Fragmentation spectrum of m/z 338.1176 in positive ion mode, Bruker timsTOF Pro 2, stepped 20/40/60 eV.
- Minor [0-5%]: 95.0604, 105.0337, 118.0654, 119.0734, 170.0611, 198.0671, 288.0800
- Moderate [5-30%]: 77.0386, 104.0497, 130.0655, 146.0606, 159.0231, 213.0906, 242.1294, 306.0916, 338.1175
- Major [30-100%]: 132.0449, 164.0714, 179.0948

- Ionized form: [M+H]+
- Monoisotopic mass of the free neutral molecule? 337.1096
- Which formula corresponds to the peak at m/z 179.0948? C10H13NO2+
- To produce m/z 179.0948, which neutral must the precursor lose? C5H7N2O2S
- what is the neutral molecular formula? C15H19N3O4S
- Degree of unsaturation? 8
- Groups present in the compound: ester; methoxy; aniline nitrogen; sulfonamide; benzene ring; imidazole
- Structure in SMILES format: CCN(c1ccccc1C(=O)OC)S(=O)(=O)c1cn(C)c(C)n1
- Known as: methyl 2-(N-ethyl-1,2-dimethyl-1H-imidazole-4-sulfonamido)benzoate
